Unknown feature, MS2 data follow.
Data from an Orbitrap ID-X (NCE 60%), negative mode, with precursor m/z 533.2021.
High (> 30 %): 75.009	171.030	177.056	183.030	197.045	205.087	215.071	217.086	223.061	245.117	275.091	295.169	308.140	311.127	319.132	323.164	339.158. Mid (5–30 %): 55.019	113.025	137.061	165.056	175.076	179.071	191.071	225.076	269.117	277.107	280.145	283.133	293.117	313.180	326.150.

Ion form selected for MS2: [M+HCOO]-. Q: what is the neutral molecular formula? C26H32O9. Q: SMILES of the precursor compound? C=C1CC2C3(C)C(=C(O)C(=O)C2(C)C2(C(=O)OC)C(=O)C(C)OC(=O)C12C)C(C)(C)C(=O)CC3O.
